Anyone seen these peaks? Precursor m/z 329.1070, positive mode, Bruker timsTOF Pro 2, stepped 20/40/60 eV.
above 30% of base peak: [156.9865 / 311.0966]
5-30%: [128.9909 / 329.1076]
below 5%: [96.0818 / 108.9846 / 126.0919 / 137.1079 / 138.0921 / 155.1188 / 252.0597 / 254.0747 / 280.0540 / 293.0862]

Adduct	[M+H]+
Candidate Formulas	C15H18ClFN2O3 (+2.2 ppm), C11H11F3N8O (-3.3 ppm), C16H13FN4O3 (+7.8 ppm); 69 CHNOPSFCl formulas within 10 ppm
Formula	C15H18ClFN2O3
Fragments	311.0966 C15H17ClFN2O2+; 156.9865 C7H3ClFO+; 128.9909 C6H3ClF+
Smiles	CNC(=O)CC1(O)CCCN(C(=O)c2ccc(F)cc2Cl)C1
